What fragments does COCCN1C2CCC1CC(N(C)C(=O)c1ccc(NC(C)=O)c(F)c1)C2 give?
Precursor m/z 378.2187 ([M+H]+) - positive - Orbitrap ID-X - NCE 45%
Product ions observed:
intense, over 30%: [168.1382 [C10H18NO+], 180.0456 [C9H7FNO2+]]
moderate, 5 to 30%: [67.0538 [C5H7+], 91.0538 [C7H7+], 93.0695 [C7H9+], 110.0960 [C7H12N+], 138.0347 [C7H5FNO+], 140.1068 [C8H14NO+], 142.1224 [C8H16NO+], 154.0661 [C8H9FNO+], 211.0880 [C10H12FN2O2+], 303.1521]
faint, up to 5%: [44.0493 [C2H6N+], 59.0488 [C3H7O+], 74.0596 [C3H8NO+], 76.0752 [C3H10NO+], 95.0487 [C6H7O+], 95.0852 [C7H11+], 112.0555 [C6H7FN+], 136.1118 [C9H14N+]]
